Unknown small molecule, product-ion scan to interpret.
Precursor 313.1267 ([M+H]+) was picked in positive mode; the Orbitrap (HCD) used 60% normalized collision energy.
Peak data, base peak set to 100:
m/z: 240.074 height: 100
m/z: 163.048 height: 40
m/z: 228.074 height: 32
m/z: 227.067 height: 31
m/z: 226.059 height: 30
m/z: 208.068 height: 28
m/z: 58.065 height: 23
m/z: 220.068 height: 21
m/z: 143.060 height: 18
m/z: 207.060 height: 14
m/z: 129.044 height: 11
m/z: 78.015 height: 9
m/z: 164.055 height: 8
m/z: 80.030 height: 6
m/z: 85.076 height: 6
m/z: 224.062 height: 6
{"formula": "C14H15F3N4O", "rdbe": "8", "groups": "amide; benzene ring; pyrimidine; trifluoromethyl", "smiles": "CCNC(=O)CN(C)c1nc(C(F)(F)F)nc2ccccc12"}
